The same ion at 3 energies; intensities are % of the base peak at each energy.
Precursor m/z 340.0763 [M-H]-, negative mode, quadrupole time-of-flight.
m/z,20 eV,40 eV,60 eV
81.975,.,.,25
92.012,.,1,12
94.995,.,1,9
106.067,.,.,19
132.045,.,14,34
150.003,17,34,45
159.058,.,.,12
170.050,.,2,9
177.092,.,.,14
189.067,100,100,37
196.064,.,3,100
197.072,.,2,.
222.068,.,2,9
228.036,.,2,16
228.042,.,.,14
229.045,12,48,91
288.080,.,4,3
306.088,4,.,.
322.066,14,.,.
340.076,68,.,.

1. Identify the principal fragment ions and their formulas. 322.066 C17H12N3O2S-, 229.045 C12H9N2OS-, 228.036 C12H8N2OS-, 189.067 C10H9N2O2-, 159.058 C9H7N2O-, 150.003 C7H4NOS-, 132.045 C8H6NO-, 106.067 C7H8N-
2. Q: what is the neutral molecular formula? C17H15N3O3S
3. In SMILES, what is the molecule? CNC(=O)c1cc(C)ccc1NC(=O)c1csc(-c2ccoc2)n1
4. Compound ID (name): 2-(furan-3-yl)-N-[4-methyl-2-(methylcarbamoyl)phenyl]-1,3-thiazole-4-carboxamide
